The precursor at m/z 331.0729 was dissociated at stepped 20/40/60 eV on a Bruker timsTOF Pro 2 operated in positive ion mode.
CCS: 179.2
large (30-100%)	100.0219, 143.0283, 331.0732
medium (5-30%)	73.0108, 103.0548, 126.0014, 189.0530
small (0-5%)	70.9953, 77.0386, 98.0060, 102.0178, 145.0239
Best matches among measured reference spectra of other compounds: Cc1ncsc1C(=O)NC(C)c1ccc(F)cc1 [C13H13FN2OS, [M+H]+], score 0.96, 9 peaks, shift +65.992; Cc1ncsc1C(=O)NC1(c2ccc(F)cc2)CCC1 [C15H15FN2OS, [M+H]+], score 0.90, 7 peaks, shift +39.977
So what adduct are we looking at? [M+H]+
Which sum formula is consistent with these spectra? C14H13F3N2O2S
Is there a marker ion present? 77.0386 = phenyl
Can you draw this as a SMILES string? c1cc(OC(F)(F)F)ccc1C(C)NC(=O)c1scnc1C
